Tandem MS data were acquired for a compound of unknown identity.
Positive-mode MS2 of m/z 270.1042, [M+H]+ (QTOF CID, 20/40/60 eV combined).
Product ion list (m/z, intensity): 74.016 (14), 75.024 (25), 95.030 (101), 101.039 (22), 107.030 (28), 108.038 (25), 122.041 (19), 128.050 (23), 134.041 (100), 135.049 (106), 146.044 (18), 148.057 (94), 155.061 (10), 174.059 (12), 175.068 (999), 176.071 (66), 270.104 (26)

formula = C15H12FN3O
smiles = c1cc(F)cc(-n2ccc(Cn3ccccc3=O)n2)c1
